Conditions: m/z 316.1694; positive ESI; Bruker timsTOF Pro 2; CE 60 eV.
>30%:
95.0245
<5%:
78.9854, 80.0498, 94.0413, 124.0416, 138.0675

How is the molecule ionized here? [M+H]+
Deduce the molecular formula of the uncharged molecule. C14H25N3O3S
Deduce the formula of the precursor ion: C14H26N3O3S+
Output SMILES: CC(C)n1nccc1C(=O)N(CCS(C)(=O)=O)C(C)(C)C
